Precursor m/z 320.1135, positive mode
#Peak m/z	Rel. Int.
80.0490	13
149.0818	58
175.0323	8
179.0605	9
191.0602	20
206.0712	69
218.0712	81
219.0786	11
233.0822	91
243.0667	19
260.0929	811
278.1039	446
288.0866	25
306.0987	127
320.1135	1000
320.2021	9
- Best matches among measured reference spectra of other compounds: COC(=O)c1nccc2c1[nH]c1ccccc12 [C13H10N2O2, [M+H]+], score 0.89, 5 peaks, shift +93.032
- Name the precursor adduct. [M+H]+
- Write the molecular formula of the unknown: C17H13N5O2
- What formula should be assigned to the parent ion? C17H14N5O2+
- Fragment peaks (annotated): 306.0987 C16H12N5O2+, 278.1039 C15H12N5O+, 260.0929 C15H10N5+
- What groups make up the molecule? ester, methoxy, benzene ring, pyridine, indole, pyrimidine
- What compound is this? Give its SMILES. COC(=O)c1cc2c([nH]c3ccccc32)c(-c2ccnc(N)n2)n1
- MS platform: Orbitrap ID-X
- Collision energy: stepped or merged NCE 20/45/60
